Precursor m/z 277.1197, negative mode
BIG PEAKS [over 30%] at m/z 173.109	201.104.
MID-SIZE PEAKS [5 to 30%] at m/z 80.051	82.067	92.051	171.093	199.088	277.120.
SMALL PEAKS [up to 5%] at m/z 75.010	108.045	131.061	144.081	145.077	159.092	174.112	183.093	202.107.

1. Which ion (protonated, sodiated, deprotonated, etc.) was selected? [M-H]-
2. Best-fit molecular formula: C14H18N2O4
3. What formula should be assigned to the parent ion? C14H17N2O4-
4. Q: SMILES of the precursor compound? COCC1(C(=O)O)CCCN1C(=O)c1ccnc(C)c1
5. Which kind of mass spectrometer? Bruker timsTOF Pro 2
6. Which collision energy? 20/40/60 eV combined
7. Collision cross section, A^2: 162.1
